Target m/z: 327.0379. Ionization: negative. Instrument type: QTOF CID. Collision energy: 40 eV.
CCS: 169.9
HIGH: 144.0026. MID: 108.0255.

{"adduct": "[M-H]-", "formula": "C14H14ClFN2O2S", "fragments": "144.0026 C6H4ClFN-, 108.0255 C6H3FN-", "name": "N-(2-chloro-4-fluorophenyl)-2-{[(3-methyl-1,2-oxazol-5-yl)methyl]sulfanyl}propanamide", "smiles": "Cc1cc(CSC(C)C(=O)Nc2ccc(F)cc2Cl)on1"}
